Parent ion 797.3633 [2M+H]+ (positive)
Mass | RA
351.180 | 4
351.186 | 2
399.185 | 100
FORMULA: C21H26N4O2S
SMILES: CCC(CC)(CNC(=O)c1cccc(-c2c[nH]c3nc(=O)n(C)c-3c2)c1)SC
INSTRUMENT: Bruker timsTOF Pro 2
COLLISION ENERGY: 20 eV
CCS: 290.6
